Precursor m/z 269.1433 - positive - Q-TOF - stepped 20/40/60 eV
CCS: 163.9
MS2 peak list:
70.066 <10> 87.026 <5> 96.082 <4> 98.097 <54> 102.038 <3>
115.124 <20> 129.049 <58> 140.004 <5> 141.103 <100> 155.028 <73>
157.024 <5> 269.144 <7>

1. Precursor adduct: [M+H]+
2. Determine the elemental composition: C12H20N4OS
3. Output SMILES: CCc1cnc(NC(=O)NC2CCN(C)CC2)s1
